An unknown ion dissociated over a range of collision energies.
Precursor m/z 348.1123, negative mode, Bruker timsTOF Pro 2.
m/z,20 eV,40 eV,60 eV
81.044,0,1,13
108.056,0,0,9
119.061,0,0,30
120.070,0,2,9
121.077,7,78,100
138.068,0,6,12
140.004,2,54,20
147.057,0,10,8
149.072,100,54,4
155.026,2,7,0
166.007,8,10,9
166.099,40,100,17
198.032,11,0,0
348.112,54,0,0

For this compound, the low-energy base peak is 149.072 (C8H9N2O-) and the high-energy base peak is 121.077 (C7H9N2-).
ADDUCT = [M-H]-
FRAGMENTS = 166.099 C8H12N3O-; 166.007 C8H5ClNO-; 149.072 C8H9N2O-; 138.068 C6H8N3O-; 121.077 C7H9N2-; 119.061 C7H7N2-; 81.044 C4H5N2-
FORMULA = C17H20ClN3O3
SMILES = COc1cccc(Cl)c1CC(=O)NC1(c2nc(C)c[nH]2)CCOC1
NAME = 2-(2-chloro-6-methoxyphenyl)-N-[3-(4-methyl-1H-imidazol-2-yl)oxolan-3-yl]acetamide
